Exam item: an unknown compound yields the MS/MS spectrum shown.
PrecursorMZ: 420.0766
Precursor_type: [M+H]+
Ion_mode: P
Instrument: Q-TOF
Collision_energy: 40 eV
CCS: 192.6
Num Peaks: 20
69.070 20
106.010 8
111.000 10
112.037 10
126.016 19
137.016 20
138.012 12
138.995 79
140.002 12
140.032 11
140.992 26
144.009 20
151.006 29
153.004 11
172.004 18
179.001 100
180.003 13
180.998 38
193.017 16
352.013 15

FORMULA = C17H17ClF3N3O2S
SMILES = CC(C1CC1)N(CC(F)(F)F)C(=O)CSc1nnc(-c2ccccc2Cl)o1
